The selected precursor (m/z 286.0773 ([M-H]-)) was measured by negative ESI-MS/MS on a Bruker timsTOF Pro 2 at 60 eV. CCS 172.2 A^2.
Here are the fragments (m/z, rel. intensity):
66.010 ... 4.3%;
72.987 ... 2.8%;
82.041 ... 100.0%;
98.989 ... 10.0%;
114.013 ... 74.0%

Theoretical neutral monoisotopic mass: 287.0841. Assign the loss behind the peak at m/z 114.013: C10H8N2O. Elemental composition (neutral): C13H13N5OS. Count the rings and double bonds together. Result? 10. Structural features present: amide, nitrile, thioether, benzene ring. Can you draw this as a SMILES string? Cn1cnnc1SCCC(=O)Nc1ccc(C#N)cc1.
